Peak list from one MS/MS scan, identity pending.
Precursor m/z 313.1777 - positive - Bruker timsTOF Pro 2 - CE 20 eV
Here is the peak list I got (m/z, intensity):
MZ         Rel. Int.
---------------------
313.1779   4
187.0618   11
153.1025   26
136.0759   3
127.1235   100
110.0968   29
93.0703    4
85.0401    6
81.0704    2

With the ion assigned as [M+H]+, the free molecule has mass 313.1777 - 1.0073 = 312.1704.
At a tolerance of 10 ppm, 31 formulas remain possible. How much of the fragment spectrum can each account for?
C16H20N6O +1.8 ppm, 100%
C13H21FN6O2 -1.9 ppm, 94%
C14H25N4O2P -3.5 ppm, 94%
C15H24N2O5 +6.1 ppm, 94%
Fragment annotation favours C16H20N6O, with a +1.8 ppm error and RDBE of 10.
Annotated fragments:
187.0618 C9H7N4O+, loss of C7H14N2
153.1025 C8H13N2O+, loss of C8H8N4
127.1235 C7H15N2+, loss of C9H6N4O
110.0968 C7H12N+, loss of C9H9N5O
93.0703 C7H9+, loss of C9H12N6O
85.0401 C3H5N2O+, loss of C13H16N4
Proposed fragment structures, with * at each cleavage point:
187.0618 *C(=O)Nc1cnn(-c2ccccc2)n1
153.1025 *C(=O)N1CC(N)C2(CCC2)C1
127.1235 *N1CC(N)C2(CCC2)C1
Top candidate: 8-amino-N-(2-phenyl-2H-1,2,3-triazol-4-yl)-6-azaspiro[3.4]octane-6-carboxamide, C16H20N6O, SMILES NC1CN(C(=O)Nc2cnn(-c3ccccc3)n2)CC12CCC2
